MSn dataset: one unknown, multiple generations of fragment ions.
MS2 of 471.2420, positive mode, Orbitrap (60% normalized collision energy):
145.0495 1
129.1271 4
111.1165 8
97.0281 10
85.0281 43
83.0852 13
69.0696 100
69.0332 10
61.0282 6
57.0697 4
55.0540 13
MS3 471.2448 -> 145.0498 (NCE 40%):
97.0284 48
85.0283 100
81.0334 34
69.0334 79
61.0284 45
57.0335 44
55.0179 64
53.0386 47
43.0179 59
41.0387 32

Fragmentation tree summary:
C20H39O12+ -(C14H30O8)-> C6H9O4+
1. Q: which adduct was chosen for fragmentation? [M+H]+
2. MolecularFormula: C20H38O12
3. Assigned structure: CC(C)CCC(O)CCOC1OC(CO)C(O)C(O)C1OC1OC(CO)C(O)C(O)C1O
